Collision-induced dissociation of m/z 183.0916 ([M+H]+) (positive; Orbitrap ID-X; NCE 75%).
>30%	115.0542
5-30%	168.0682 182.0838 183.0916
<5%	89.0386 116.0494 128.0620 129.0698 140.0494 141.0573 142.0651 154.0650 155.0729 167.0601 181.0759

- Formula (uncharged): C12H10N2
- What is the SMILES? Cc1nccc2c1[nH]c1ccccc12
- Compound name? Harman
